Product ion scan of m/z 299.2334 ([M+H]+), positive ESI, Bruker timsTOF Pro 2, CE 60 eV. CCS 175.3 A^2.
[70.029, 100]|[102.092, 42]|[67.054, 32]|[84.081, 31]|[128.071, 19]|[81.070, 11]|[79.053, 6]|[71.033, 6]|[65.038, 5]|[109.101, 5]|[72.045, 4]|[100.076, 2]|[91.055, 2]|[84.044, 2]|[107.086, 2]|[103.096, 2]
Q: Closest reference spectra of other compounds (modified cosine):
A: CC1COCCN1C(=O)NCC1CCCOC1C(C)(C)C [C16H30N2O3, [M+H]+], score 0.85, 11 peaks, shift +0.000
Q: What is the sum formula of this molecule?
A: C16H30N2O3
Q: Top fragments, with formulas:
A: 128.071 C6H10NO2+; 102.092 C5H12NO+; 84.081 C5H10N+; 70.029 C3H4NO+; 67.054 C5H7+
Q: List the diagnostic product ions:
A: 100.076 = methylene-morpholinium
Q: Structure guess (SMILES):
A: CCOC(CCNC(=O)N1CCOC(C)C1)C1CCCC1
